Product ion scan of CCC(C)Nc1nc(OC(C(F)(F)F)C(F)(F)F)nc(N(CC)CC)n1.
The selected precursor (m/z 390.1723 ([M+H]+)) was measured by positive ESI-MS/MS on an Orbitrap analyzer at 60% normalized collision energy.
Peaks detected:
strong (>30%): 68.024 71.060 96.055 99.091 124.086 138.077 211.030 236.025 278.047 306.078 [C8H10F6N5O+] 334.109 [C10H14F6N5O+]
medium (5-30%): 43.029 57.070 [C4H9+] 110.046 140.056 154.072 166.108 [C7H12N5+] 264.056
weak (<5%): 41.038 [C3H5+] 304.063 [C8H8F6N5O+]
